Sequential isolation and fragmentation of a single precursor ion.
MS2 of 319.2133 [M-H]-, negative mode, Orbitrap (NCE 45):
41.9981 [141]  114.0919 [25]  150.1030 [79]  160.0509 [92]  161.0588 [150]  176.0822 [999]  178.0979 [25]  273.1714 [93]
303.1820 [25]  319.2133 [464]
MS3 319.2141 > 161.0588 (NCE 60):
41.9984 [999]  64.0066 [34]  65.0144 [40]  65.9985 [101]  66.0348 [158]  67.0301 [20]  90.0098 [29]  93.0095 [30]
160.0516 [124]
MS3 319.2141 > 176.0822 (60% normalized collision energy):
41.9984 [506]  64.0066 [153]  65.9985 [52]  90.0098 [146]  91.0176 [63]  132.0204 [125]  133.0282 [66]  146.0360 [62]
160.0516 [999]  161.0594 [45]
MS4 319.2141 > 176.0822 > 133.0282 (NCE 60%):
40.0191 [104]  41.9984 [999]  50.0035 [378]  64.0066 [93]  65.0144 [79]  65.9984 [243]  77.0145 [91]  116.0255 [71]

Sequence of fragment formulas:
C17H27N4O2- -(C9H20NO)-> C8H7N3O-
C17H27N4O2- -(C8H17NO)-> C9H10N3O- -(C3H7)-> C6H3N3O-
Identify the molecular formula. C17H28N4O2
What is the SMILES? CCOCC1CCCN(C(=O)Nc2cnc(C(C)(C)C)nc2)C1
